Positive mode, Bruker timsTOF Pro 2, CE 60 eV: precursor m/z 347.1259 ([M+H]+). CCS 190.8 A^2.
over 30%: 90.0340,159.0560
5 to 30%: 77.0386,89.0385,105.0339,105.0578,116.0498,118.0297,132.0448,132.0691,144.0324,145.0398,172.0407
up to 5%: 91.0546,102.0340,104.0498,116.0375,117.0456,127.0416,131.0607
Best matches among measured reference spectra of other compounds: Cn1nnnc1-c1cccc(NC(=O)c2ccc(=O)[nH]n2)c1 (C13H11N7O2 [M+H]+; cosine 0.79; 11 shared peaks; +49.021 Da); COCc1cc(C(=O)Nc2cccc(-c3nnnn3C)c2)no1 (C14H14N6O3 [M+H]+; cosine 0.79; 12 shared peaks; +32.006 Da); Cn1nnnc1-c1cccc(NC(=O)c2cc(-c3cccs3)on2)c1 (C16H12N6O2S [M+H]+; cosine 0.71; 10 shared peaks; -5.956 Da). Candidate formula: C18H14N6O2. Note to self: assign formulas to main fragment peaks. 159.0560 C9H7N2O+, 116.0498 C8H6N+, 105.0339 C7H5O+, 90.0340 C6H4N+, 77.0386 C6H5+. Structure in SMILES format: Cn1nnnc1-c1cccc(NC(=O)c2cc(-c3ccccc3)on2)c1.
